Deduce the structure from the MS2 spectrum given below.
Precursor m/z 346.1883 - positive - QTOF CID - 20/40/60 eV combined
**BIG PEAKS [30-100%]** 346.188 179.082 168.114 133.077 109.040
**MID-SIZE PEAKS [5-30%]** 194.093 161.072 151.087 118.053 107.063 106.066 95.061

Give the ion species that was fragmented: [M+H]+
Give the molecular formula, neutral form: C17H23N5O3
Suggested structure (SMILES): Cn1cc(C2CN(C(=O)c3c[nH]nc3C3CCOCC3)CCO2)cn1
